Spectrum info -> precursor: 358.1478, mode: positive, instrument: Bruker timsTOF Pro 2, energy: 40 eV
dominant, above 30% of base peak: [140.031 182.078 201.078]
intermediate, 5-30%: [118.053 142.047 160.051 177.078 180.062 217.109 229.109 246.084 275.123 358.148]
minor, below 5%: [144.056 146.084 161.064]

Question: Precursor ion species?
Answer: [M+H]+
Question: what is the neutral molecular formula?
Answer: C18H17F2N5O
Question: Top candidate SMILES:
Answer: Cc1noc(-c2cccnc2NC2CCN(c3c(F)cccc3F)C2)n1
